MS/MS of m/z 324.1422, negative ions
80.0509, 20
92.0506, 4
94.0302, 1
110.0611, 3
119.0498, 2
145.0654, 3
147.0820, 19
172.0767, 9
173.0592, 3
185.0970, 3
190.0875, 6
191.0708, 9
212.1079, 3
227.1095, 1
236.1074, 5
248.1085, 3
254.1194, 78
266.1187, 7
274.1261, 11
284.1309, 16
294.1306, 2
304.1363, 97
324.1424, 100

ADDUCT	[M-H]-
CANDIDATE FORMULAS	C17H21F2NO3 (+1.6 ppm), C15H18F3N5 (-6.0 ppm), C11H24ClN5O4 (-6.8 ppm); 33 CHNOPSFCl formulas within 10 ppm
FORMULA	C17H21F2NO3
GROUPS	amide; phenol; alcohol; benzene ring; piperidine
SMILES	O=C(c1ccc2c(c1O)CCCC2)N1CCC(F)(F)C(CO)C1
INSTRUMENT	Bruker timsTOF Pro 2
COLLISION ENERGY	20/40/60 eV combined
CCS	173.2
